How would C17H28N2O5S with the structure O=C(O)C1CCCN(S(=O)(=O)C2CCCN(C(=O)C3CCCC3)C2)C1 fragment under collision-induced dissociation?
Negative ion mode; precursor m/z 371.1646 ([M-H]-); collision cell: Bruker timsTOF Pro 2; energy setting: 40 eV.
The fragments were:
#1 327.174:377
#2 242.086:135
#3 231.117:154
#4 148.044:999
#5 128.071:231
#6 64.969:35
#7 63.961:24
